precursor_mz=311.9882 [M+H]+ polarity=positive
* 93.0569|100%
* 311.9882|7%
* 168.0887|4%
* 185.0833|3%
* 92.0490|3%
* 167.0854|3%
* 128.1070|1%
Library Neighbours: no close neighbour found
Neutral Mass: 310.9807
Formula: C12H10INO
Rdbe: 8
Name: 3-(4-iodophenoxymethyl)pyridine
Smiles: Ic1ccc(OCc2cccnc2)cc1
Instrument: Orbitrap ID-X
Collision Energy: 30% (normalized)
